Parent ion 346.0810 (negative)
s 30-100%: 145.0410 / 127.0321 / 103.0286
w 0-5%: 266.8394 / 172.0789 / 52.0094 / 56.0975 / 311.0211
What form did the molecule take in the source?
[M-H]-
Neutral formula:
C17H12F3N3O2
Which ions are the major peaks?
145.0410 C8H5N2O-
Rings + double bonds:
12
Proposed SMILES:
O=C(NC(c1ccccc1)C(F)(F)F)c1cc(-c2cccnc2)on1
Instrument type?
Bruker timsTOF Pro 2
Collision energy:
60 eV
Collision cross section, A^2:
185.8
